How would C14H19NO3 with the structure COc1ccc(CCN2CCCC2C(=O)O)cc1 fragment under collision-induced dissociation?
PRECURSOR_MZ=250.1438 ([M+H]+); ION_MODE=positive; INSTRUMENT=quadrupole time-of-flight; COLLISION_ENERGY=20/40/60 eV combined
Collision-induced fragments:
(77.040, 14)
(79.055, 10)
(91.055, 9)
(103.055, 15)
(105.071, 25)
(120.058, 7)
(135.081, 100)
(204.139, 4)
(250.145, 21)
Collision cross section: 155.9
